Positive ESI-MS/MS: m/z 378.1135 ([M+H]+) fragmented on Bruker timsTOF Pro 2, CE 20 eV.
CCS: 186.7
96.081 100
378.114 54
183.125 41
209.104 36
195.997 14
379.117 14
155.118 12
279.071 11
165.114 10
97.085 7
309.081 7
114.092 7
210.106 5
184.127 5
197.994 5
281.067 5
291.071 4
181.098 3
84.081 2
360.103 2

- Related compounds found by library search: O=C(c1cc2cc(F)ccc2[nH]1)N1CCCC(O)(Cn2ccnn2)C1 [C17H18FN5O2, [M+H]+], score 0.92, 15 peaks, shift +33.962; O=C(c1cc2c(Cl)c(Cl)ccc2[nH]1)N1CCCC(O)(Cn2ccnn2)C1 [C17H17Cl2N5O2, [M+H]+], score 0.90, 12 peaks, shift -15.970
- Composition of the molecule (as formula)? C17H17ClFN5O2
- Label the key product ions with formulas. 209.104 C9H13N4O2+; 195.997 C9H4ClFNO+; 96.081 C6H10N+
- SMILES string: O=C(c1[nH]c2ccc(F)cc2c1Cl)N1CCCC(O)(Cn2ccnn2)C1
